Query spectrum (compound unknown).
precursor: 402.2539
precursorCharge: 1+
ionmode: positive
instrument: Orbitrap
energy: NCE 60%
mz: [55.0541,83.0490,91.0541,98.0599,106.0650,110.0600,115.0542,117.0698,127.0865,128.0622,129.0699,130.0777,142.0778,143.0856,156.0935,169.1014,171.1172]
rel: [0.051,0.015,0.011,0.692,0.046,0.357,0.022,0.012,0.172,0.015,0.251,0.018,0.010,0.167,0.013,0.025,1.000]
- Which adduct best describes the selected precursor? [M+H]+
- From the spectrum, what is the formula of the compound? C26H31N3O
- Top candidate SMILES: O=C1NCN(c2ccccc2)C12CCN(C1CCC3CCCc4cccc1c43)CC2
